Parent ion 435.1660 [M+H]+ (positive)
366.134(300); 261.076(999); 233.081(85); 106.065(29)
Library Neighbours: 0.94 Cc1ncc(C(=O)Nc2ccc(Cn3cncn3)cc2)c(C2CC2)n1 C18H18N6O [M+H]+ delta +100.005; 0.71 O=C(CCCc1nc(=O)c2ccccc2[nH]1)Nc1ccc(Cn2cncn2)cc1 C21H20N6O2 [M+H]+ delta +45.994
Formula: C23H22N4O5
Fragments: 366.134 C21H20NO5+; 261.076 C14H13O5+; 233.081 C13H13O4+
Groups: amide, methoxy, benzene ring
Smiles: COc1cc(OC)c2c(C)c(CC(=O)Nc3ccc(Cn4cncn4)cc3)c(=O)oc2c1
Instrument: Orbitrap ID-X
Collision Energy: NCE 15
